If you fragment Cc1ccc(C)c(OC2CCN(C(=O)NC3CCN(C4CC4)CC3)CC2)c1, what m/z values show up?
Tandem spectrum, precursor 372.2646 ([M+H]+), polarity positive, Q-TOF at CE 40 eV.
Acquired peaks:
small peaks [≤ 5 %]: 206.155, 161.097, 96.081. mid-size peaks [5–30 %]: 232.134, 204.102, 135.081, 122.097, 110.060, 105.070, 84.081. big peaks [> 30 %]: 167.119, 124.113.
